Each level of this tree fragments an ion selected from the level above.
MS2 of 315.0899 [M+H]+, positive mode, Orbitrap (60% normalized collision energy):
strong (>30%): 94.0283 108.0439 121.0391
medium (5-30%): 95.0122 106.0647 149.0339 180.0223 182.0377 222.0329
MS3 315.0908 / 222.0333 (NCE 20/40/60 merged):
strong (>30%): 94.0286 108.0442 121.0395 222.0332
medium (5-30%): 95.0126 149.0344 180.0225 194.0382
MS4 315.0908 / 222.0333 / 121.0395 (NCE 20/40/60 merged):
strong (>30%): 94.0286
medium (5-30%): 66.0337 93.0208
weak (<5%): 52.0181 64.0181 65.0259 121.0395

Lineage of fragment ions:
C15H15N4O2S+, minus C6H7N gives C9H8N3O2S+
Q: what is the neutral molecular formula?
C15H14N4O2S
Elucidated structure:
Cn1c(SCC(=O)Nc2ccccc2)nnc1-c1ccco1
